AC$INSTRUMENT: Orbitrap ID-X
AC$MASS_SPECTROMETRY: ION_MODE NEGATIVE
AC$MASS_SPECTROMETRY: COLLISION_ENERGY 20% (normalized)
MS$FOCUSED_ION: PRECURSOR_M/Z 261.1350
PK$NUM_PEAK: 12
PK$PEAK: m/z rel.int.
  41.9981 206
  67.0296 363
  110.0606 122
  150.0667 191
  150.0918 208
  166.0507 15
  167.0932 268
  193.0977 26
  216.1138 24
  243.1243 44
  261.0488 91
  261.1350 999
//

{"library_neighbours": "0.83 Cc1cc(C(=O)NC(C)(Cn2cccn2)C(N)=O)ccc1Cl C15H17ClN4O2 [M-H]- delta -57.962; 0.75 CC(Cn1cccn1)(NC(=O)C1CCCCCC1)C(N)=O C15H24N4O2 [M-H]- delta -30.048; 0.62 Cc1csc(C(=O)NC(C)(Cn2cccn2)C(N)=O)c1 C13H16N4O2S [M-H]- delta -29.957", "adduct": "[M-H]-", "candidate_formulas": "C8H19ClN8 (+0.6 ppm), C13H26OS2 (-0.9 ppm), C13H18N4O2 (-2.7 ppm); 5 CHNOPSFCl formulas within 5 ppm", "formula": "C13H18N4O2", "precursor_ion": "C13H17N4O2-", "fragments": "167.0932 C7H11N4O-; 150.0918 C9H12NO-; 150.0667 C7H8N3O-; 67.0296 C3H3N2-; 41.9981 CNO-", "diagnostic_ions": "41.9981 = cyanate", "groups": "amide; pyrazole", "smiles": "CC(Cn1cccn1)(NC(=O)C1CC=CC1)C(N)=O"}
